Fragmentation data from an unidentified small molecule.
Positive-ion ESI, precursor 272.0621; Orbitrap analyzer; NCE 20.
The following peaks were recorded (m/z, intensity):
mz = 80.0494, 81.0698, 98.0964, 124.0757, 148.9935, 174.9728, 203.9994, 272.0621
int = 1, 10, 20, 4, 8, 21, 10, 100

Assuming [M+H]+, subtracting the adduct gives 272.0621 - 1.0073 = 271.0548 Da for the neutral.
Taking C11H14ClN3OS from the 17 candidates at 5 ppm (+0.8 ppm error, RDBE 6).
Working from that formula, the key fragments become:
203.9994 C6H7ClN3OS+, loss of C5H8
174.9728 C5H4ClN2OS+, loss of C6H11N
148.9935 C4H6ClN2S+, loss of C7H9NO
98.0964 C6H12N+, loss of C5H3ClN2OS
81.0698 C6H9+, loss of C5H6ClN3OS
For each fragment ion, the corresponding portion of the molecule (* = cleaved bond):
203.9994 *CN(*)C(=O)Nc1snc(C)c1Cl
174.9728 *C(=O)Nc1snc(C)c1Cl
148.9935 *Nc1snc(C)c1Cl
98.0964 *N1CC2CCCC21
Candidate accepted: Cc1nsc(NC(=O)N2CC3CCCC32)c1Cl, C11H14ClN3OS.
